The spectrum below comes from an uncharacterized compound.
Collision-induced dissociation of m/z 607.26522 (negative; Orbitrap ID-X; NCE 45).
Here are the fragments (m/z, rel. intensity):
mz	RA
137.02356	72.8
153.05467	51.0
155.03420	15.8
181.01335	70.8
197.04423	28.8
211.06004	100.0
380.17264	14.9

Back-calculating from [M-H]-, 607.26522 + 1.0073 yields a neutral mass of 608.2725 Da.
Entry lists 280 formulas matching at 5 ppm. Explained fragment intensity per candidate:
C28H41ClN6O7 0.0 ppm, 100%
C35H45O5PS -0.1 ppm, 100%
C27H41N6O8P +0.2 ppm, 100%
C25H44N4O11S -0.4 ppm, 100%
C33H40N2O9 -1.5 ppm, 100%
Tied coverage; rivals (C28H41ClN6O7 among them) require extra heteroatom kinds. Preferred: C33H40N2O9, -1.5 ppm, RDBE 15.
Going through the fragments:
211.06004 C10H11O5-, loss of C23H28N2O4
197.04423 C9H9O5-, loss of C24H30N2O4
155.03420 C7H7O4-, loss of C26H32N2O5
153.05467 C8H9O3-, loss of C25H30N2O6
Class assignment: Yohimbine alkaloids
Result: reserpine | C33H40N2O9 | COC(=O)C1C2CC3c4[nH]c5cc(OC)ccc5c4CCN3CC2CC(OC(=O)c2cc(OC)c(OC)c(OC)c2)C1OC
